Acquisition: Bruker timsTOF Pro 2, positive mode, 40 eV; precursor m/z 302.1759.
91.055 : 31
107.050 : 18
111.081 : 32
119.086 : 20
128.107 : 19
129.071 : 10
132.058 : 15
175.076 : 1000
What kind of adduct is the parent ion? [M+H]+. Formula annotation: C18H23NO3. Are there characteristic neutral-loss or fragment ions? 91.055 = benzyl/tropylium. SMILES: O=C(NC1CC12CCOCC2)c1ccc2c(c1O)CCCC2.
